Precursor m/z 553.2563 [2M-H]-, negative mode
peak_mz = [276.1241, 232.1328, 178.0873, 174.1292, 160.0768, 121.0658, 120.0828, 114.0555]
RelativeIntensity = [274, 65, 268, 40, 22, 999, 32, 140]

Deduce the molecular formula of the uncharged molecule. C15H19NO4
Can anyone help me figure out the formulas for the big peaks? 276.1241 C15H18NO4-, 232.1328 C14H18NO2-, 178.0873 C10H12NO2-, 174.1292 C12H16N-, 121.0658 C8H9O-, 120.0828 C8H10N-, 114.0555 C5H8NO2-
Sum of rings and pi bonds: 7
Write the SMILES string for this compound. Cc1cccc(C)c1OCC(=O)N1CCC(C(=O)O)C1
Identify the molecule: 1-[2-(2,6-dimethylphenoxy)acetyl]pyrrolidine-3-carboxylic acid
Which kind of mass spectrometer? Bruker timsTOF Pro 2
Which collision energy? 60 eV
Collision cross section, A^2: 231.6
